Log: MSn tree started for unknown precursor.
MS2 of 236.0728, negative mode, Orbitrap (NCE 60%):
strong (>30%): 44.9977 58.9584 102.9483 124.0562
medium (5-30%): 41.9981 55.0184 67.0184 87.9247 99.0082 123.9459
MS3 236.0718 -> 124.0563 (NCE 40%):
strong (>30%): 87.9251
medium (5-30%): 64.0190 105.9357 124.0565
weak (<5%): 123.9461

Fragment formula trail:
C12H11FNO3- -(C5H4O3)-> C7H7FN-
Q: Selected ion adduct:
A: [M-H]-
Q: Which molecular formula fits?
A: C12H12FNO3
Q: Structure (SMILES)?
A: C1C(=O)N(c2ccc(F)c(C)c2)CC1C(=O)O
